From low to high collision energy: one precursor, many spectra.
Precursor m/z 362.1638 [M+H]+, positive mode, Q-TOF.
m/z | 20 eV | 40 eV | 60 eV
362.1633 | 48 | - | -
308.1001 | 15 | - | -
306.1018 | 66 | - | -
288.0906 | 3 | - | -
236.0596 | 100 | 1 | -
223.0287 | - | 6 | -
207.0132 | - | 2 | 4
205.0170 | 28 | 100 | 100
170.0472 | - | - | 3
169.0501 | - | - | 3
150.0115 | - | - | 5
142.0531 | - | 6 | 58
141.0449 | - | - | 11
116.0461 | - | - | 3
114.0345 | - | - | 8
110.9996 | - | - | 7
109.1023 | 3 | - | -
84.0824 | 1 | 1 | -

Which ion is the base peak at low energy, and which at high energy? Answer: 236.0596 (C11H11ClN3O+) and 205.0170 (C10H6ClN2O+), respectively.
{"fragments": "306.1018 C15H17ClN3O2+; 236.0596 C11H11ClN3O+; 205.0170 C10H6ClN2O+; 142.0531 C9H6N2+; 141.0449 C9H5N2+", "formula": "C19H24ClN3O2", "smiles": "CN(C(=O)c1ccn(-c2ccc(Cl)cc2)n1)C1CC(OC(C)(C)C)C1"}
